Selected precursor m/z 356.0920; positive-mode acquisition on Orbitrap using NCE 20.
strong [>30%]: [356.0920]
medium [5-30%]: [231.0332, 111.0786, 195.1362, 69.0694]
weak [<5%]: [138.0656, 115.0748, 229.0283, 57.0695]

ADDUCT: [M+H]+
FORMULA: C16H19Cl2N3O2
GROUPS: ketone, benzene ring, aryl chloride
NAME: 1-(2,4-dichlorophenoxy)-1-(3,5-dimethyl-1H-1,2,4-triazol-1-yl)-3,3-dimethyl-2-butanone
SMILES: Cc1nc(C)n(C(Oc2ccc(Cl)cc2Cl)C(=O)C(C)(C)C)n1
